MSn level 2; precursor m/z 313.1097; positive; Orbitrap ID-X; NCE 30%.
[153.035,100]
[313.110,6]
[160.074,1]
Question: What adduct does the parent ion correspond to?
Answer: [M+H]+
Question: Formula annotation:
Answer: C16H13FN4O2
Question: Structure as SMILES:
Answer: COc1ccc(F)cc1C(=O)Nc1cccc(-c2ncn[nH]2)c1
